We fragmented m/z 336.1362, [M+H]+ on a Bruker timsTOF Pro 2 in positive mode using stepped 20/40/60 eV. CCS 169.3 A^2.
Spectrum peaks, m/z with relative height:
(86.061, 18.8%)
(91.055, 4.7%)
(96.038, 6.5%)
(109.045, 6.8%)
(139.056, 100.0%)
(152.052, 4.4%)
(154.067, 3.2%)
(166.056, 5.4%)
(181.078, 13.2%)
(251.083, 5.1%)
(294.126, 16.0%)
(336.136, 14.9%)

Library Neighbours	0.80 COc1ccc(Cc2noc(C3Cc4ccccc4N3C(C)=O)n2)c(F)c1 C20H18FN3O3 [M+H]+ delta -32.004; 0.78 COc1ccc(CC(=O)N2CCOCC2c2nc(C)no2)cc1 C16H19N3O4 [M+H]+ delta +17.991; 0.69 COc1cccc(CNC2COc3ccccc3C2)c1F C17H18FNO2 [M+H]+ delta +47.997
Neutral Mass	335.1281
Candidate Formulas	C9H24ClFN5O3P (0.0 ppm), C10H24Cl2FN5O2 (-0.6 ppm), C16H18FN3O4 (+2.4 ppm), C13H23Cl2N5O (+2.9 ppm), C11H21N5O5S (+7.7 ppm); 61 CHNOPSFCl formulas within 10 ppm
Formula	C16H18FN3O4
Fragments	294.126 C14H17FN3O3+, 181.078 C9H10FN2O+, 139.056 C8H8FO+, 109.045 C7H6F+, 86.061 C4H8NO+
Neutral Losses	C2H2O (ketene) to 294.126
Smiles	COc1ccc(Cc2noc(C3CN(C(C)=O)CCO3)n2)c(F)c1
